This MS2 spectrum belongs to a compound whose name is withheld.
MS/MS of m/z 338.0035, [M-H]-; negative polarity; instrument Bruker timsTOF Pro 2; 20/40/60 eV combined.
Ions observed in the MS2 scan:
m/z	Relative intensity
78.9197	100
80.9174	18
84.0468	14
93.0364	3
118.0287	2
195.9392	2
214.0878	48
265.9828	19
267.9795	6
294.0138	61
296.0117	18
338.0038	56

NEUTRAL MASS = 339.0106
PRECURSOR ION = C14H13BrNO4-
FRAGMENTS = 294.0138 C13H13BrNO2-; 214.0878 C13H12NO2-; 78.9197 Br-
NEUTRAL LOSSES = CO2 (carbon dioxide) to 294.0138
DIAGNOSTIC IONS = 78.9197 = bromide
FORMULA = C14H14BrNO4
RDBE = 8
GROUPS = carboxylic acid; amide; benzene ring; aryl bromide
SMILES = O=C(O)C1(C(=O)NC2CCOc3c(Br)cccc32)CC1
NAME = 1-[(8-bromo-3,4-dihydro-2H-1-benzopyran-4-yl)carbamoyl]cyclopropane-1-carboxylic acid
